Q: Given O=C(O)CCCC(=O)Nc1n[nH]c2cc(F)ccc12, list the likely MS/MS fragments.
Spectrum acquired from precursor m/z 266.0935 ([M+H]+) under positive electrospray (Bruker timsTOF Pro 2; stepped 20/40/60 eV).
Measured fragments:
152.0625=100 | 248.0838=51 | 220.0890=24 | 110.0408=14 | 206.0731=12 | 178.0420=12 | 188.0628=8 | 125.0517=8
83.0304=8 | 87.0451=7 | 150.0470=7 | 98.0407=6 | 108.0253=5 | 115.0397=4 | 266.0950=3 | 136.0436=3
164.0628=3 | 202.0786=2 | 95.0297=2 | 122.0407=2
